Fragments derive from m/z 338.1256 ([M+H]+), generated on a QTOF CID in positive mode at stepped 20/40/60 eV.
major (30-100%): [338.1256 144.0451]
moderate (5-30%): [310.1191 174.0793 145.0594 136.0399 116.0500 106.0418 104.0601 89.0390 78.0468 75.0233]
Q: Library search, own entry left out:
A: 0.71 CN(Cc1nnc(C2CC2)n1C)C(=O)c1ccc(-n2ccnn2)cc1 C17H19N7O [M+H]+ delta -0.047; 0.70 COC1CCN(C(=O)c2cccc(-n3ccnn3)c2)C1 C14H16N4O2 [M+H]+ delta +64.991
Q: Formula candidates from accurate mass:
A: C17H15N5O3 (+2.5 ppm), C12H16ClN9O (+5.0 ppm), C11H23ClF3N3OS (-5.7 ppm); 59 CHNOPSFCl formulas within 10 ppm
Q: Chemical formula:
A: C17H15N5O3
Q: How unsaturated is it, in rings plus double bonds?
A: 13
Q: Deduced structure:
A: CN(Cc1ccc([N+](=O)[O-])cc1)C(=O)c1cccc(-n2ccnn2)c1
Q: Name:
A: N-methyl-N-[(4-nitrophenyl)methyl]-3-(1H-1,2,3-triazol-1-yl)benzamide
